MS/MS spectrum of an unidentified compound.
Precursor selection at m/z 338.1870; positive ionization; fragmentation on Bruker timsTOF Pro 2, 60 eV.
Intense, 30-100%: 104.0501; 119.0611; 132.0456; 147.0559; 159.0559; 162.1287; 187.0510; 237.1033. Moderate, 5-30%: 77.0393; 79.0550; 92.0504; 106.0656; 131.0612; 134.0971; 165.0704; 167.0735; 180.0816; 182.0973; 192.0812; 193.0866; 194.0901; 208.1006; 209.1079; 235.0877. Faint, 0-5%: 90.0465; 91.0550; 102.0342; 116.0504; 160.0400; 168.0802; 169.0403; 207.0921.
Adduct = [M+H]+
Formula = C20H23N3O2
Smiles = c1ccccc1C(C(=O)Nc1ccc2c(c1)CC(=O)N2)N(CC)CC
